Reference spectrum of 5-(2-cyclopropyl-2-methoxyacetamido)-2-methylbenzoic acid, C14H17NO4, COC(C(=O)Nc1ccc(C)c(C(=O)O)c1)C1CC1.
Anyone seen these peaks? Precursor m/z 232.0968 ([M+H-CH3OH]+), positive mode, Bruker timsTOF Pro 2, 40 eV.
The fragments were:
77.039;37.1 C6H5+
79.054;20.3 C6H7+
91.055;11.0 C7H7+
104.050;70.9 C7H6N+
106.065;15.0 C7H8N+
107.050;6.9 C7H7O+
115.054;6.3
117.057;7.0
118.066;8.9 C8H8N+
130.066;7.6 C9H8N+
132.045;100.0 C8H6NO+
135.044;18.9 C8H7O2+
142.066;6.2 C10H8N+
143.073;15.3 C10H9N+
144.082;11.3 C10H10N+
146.060;13.6 C9H8NO+
150.056;21.4 C8H8NO2+
158.098;5.3 C11H12N+
162.055;14.9 C9H8NO2+
CCS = 152.5
